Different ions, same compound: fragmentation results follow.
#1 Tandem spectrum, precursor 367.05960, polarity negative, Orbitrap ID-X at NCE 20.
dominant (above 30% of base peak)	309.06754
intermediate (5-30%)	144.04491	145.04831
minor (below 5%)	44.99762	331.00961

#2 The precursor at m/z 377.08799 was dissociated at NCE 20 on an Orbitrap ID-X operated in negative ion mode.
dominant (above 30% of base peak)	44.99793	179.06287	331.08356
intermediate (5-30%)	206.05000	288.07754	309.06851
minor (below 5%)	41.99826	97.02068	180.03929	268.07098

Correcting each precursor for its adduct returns 332.0902 from 367.05960 as [M+Cl]-; 332.0898 from 377.08799 as [M+HCOO]-.
1. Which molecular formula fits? C13H12F4N4O2
2. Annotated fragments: from the [M+Cl]- precursor, 144.04491 C9H6NO-
3. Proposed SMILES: Cn1c(C(F)(F)F)nn(CC(=O)NCc2ccc(F)cc2)c1=O
